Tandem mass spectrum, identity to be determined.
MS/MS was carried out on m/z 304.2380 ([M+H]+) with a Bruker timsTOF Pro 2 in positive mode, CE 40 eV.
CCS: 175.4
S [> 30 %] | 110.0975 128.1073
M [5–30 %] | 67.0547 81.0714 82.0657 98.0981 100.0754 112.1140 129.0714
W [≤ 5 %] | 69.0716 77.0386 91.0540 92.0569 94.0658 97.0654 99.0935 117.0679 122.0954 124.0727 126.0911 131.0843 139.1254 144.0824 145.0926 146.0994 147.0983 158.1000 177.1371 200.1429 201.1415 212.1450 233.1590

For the [M+H]+ case the neutral comes to 304.2380 - 1.0073 = 303.2307 Da.
With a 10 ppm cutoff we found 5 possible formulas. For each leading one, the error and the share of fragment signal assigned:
C18H29N3O -1.1 ppm, 88%
C11H26FN9 +4.0 ppm, 85%
C15H30FN3O2 -4.9 ppm, 85%
Fragment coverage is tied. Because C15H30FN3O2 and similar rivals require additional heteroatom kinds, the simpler C18H29N3O is chosen (-1.1 ppm; RDBE 6).
Fragment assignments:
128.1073 C7H14NO+, loss of C11H16N2
112.1140 C7H14N+, loss of C11H16N2O
110.0975 C7H12N+, loss of C11H18N2O
100.0754 C5H10NO+, loss of C13H20N2
81.0714 C6H9+, loss of C12H21N3O
Each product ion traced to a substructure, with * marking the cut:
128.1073 *CC1(O)CCCNCC1
112.1140 *CC1(*)CCCNCC1
110.0975 *CC1(*)CCCNCC1
Conclusion: 4-{[(3R,4R)-3-(aminomethyl)-4-phenylpyrrolidin-1-yl]methyl}azepan-4-ol, C18H29N3O, NCC1CN(CC2(O)CCCNCC2)CC1c1ccccc1.
The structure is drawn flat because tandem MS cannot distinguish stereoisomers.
